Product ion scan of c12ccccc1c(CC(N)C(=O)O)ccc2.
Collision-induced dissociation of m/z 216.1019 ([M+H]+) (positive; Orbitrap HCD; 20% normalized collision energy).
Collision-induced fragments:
intense (> 30 %): 199.075 [C13H11O2+],181.065 [C13H9O+],170.097 [C12H12N+],157.065,153.070 [C12H9+] | moderate (5–30 %): 216.102 [C13H14NO2+],129.070 [C10H9+] | faint (≤ 5 %): 143.086 [C11H11+]
